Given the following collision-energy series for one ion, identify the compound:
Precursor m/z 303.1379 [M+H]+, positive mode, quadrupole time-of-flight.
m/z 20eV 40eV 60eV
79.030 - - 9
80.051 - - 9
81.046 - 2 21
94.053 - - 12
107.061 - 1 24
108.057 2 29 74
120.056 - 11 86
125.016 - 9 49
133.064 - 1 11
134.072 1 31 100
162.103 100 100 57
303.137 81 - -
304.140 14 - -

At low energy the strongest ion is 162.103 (C9H12N3+), but at high energy 134.072 (C7H8N3+) outgrows it.
Q: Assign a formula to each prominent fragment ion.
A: 162.103 C9H12N3+, 134.072 C7H8N3+, 133.064 C7H7N3+, 125.016 C7H6Cl+, 120.056 C6H6N3+, 107.061 C6H7N2+, 81.046 C4H5N2+
Q: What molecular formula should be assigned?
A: C16H19ClN4
Q: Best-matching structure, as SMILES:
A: Clc1ccccc1CNC1CCCN(c2cccnn2)C1
Q: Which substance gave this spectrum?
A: N-[(2-chlorophenyl)methyl]-1-(pyridazin-3-yl)piperidin-3-amine
